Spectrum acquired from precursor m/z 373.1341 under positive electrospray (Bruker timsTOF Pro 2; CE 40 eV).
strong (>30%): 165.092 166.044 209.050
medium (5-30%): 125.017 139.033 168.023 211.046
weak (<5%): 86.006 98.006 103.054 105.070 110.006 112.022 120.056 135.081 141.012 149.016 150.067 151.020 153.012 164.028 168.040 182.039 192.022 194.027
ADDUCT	[M+H]+
FORMULA	C18H20N4O3S
SMILES	s1c(C(=O)NC(C)c2ccc(OC)cc2OC)cnc1-c1cnn(C)c1
NAME	N-[1-(2,4-dimethoxyphenyl)ethyl]-2-(1-methyl-1H-pyrazol-4-yl)-1,3-thiazole-5-carboxamide
